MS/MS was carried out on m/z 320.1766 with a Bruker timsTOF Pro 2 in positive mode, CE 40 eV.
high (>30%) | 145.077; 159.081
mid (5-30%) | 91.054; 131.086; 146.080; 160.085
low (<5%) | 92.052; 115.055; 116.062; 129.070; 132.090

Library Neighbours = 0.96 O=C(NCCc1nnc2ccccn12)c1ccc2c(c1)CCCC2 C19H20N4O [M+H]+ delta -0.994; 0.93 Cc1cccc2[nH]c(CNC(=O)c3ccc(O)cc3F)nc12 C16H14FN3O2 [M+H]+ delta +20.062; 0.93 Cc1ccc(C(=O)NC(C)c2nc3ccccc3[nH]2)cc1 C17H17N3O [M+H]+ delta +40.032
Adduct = [M+H]+
Neutral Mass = 319.1685
Candidate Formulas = C20H21N3O (+2.7 ppm), C19H26ClNO (-3.0 ppm), C15H27FNO3P (-6.1 ppm); 22 CHNOPSFCl formulas within 10 ppm
Formula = C20H21N3O
Fragments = 159.081 C11H11O+; 145.077 C9H9N2+; 131.086 C10H11+; 92.052 C6H6N+; 91.054 C7H7+
Smiles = O=C(NCCc1nc2ccccc2[nH]1)c1ccc2c(c1)CCCC2
